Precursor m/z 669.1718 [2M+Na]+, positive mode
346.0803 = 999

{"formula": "C17H13N3O4", "rdbe": "13", "instrument": "Bruker timsTOF Pro 2", "collision_energy": "stepped 20/40/60 eV", "ccs": "236.4"}
